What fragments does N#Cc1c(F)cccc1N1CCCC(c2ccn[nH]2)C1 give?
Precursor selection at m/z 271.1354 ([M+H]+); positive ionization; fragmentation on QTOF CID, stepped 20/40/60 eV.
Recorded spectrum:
81.0457  22 "C4H5N2+"
92.0502  5 "C6H6N+"
119.0612  11 "C7H7N2+"
122.0407  5 "C7H5FN+"
124.0565  7 "C7H7FN+"
135.0924  14 "C8H11N2+"
147.0366  7 "C8H4FN2+"
148.0877  7 "C8H10N3+"
149.0517  22 "C8H6FN2+"
162.0713  7 "C10H9FN+"
172.0564  11 "C11H7FN+"
185.0640  7 "C12H8FN+"
186.0718  11 "C12H9FN+"
189.0829  22 "C11H10FN2+"
254.1096  29 "C15H13FN3+"
271.1363  100 "C15H16FN4+"
Collision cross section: 156.1
